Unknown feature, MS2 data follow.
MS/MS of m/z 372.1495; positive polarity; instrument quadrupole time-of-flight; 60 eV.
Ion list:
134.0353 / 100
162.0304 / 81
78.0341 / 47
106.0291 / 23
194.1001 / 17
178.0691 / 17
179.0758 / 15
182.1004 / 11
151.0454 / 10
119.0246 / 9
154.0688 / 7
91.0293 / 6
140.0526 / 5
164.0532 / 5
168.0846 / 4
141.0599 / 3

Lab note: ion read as [M+H]+, so M = 372.1495 - 1.0073 = 371.1422 Da.
Of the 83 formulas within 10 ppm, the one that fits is C18H21N5O2S (+1.7 ppm, RDBE 11).
What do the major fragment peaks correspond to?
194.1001 C11H16NS+, loss of C7H6N4O2
182.1004 C10H16NS+, loss of C8H6N4O2
179.0758 C10H13NS+, loss of C8H9N4O2
178.0691 C10H12NS+, loss of C8H10N4O2
162.0304 C7H4N3O2+, loss of C11H18N2S
151.0454 C8H9NS+, loss of C10H13N4O2
134.0353 C6H4N3O+, loss of C12H18N2OS
119.0246 C6H3N2O+, loss of C12H19N3OS
78.0341 C5H4N+, loss of C13H18N4O2S
Rough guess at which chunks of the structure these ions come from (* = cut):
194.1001 *CCCC(C*)c1nc(C(C)C)cs1
162.0304 *C(=O)c1ccc2n[nH]c(=O)n2c1
134.0353 *c1ccc2n[nH]c(=O)n2c1
Verdict: 6-{3-[4-(propan-2-yl)-1,3-thiazol-2-yl]piperidine-1-carbonyl}-2H,3H-[1,2,4]triazolo[4,3-a]pyridin-3-one, formula C18H21N5O2S, SMILES CC(C)c1csc(C2CCCN(C(=O)c3ccc4n[nH]c(=O)n4c3)C2)n1.
